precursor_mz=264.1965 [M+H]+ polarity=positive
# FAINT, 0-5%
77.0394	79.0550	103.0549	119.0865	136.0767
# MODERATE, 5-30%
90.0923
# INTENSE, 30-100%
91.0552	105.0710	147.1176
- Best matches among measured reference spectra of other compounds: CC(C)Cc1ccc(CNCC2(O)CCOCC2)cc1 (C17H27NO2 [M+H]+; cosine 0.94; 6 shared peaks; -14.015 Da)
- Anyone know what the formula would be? C16H25NO2
- Hydrogen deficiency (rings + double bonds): 5
- Structural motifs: amide, alcohol, benzene ring
- Structure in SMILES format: CC(C)Cc1ccc(CC(=O)NC(C)CCO)cc1
- Which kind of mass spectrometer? Bruker timsTOF Pro 2
- CE: 40 eV
- CCS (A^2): 169.4
